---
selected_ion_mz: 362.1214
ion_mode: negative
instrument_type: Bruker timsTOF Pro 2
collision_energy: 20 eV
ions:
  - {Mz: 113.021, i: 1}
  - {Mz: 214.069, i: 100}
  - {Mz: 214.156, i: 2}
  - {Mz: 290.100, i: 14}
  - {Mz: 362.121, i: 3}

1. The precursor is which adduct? [M-H]-
2. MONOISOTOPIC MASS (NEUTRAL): 363.1282
3. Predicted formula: C19H19F2NO4
4. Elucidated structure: COc1ccc(CC(=O)N(CCC(=O)O)Cc2ccc(F)c(F)c2)cc1
